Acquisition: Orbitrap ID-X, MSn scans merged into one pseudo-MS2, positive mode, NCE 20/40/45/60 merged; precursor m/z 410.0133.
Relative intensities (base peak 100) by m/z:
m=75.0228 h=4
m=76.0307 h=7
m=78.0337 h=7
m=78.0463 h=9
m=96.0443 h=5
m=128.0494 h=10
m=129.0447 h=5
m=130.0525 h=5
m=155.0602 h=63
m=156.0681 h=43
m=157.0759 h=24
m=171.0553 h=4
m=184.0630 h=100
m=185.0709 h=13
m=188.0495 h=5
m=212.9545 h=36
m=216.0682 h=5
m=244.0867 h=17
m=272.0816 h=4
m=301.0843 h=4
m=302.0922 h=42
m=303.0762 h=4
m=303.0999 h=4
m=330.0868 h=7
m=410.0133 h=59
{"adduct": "[M+H]+", "formula": "C19H12BrN3O3", "smiles": "Brc1cc2c(cc1C=Nc1c(-c3ccco3)nc3ccccn13)OCO2"}
